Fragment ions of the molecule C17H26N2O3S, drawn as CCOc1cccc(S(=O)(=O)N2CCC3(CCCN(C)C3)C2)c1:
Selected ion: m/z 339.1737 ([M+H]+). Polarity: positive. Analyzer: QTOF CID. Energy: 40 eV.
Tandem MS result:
strong (>30%): 121.0653 [C8H9O+] 185.0273 [C8H9O3S+] 339.1748 [C17H27N2O3S+]
medium (5-30%): 110.0970 [C7H12N+] 111.1046 [C7H13N+] 137.1204 [C9H15N+] 153.1393 [C9H17N2+]
